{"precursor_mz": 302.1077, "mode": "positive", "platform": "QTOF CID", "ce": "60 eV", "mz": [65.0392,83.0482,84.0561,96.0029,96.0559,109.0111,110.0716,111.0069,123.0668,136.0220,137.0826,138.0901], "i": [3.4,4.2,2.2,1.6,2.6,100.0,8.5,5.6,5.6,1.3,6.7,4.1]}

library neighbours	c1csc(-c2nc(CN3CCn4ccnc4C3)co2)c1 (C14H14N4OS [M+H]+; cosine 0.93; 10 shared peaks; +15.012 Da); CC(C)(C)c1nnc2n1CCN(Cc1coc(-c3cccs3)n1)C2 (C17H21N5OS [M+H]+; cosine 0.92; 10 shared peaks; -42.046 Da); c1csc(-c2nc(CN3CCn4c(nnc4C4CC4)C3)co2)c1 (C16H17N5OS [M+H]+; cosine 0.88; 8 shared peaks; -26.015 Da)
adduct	[M+H]+
candidate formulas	C14H15N5OS (+2.3 ppm), C11H13F6N3 (-3.1 ppm), C12H20N3O2PS (-3.2 ppm), C10H23NO5S2 (-4.5 ppm), C10H21ClFN3O2S (-7.6 ppm); 38 CHNOPSFCl formulas within 10 ppm
formula	C14H15N5OS
fragments	137.0826 C6H9N4+; 123.0668 C5H7N4+; 110.0716 C5H8N3+
groups	tertiary amine; thiophene
smiles	n1nc(C)n2c1CN(Cc1coc(-c3cccs3)n1)CC2
